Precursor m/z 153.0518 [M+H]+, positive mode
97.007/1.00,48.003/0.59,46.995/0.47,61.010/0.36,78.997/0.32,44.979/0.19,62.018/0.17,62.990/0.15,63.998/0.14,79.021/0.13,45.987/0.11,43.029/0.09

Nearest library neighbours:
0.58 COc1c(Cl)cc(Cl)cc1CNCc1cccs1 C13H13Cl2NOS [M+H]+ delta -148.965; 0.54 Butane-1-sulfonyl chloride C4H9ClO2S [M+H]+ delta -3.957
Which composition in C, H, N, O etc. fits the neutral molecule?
C4H4N6O
Determine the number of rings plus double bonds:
6
Which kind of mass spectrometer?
Orbitrap ID-X
Collision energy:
NCE 60%
